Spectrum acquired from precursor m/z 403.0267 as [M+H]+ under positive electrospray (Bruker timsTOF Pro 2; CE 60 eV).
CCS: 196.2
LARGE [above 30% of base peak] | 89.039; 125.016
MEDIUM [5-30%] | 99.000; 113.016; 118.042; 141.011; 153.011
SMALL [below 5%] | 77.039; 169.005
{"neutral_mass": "402.0190", "precursor_ion": "C17H12ClN4O4S+", "fragments": "153.011 C8H6ClO+, 141.011 C7H6ClO+, 125.016 C7H6Cl+, 99.000 C5H4Cl+, 89.039 C7H5+", "diagnostic_ions": "125.016 = chlorobenzyl, 77.039 = phenyl", "formula": "C17H11ClN4O4S", "rdbe": "14", "groups": "aniline nitrogen, nitrile, sulfonamide, benzene ring, aryl chloride", "smiles": "c1(-c2cccc(C#N)c2)nnc(NS(=O)(=O)c2cc(Cl)cc3c2OCC3)o1"}
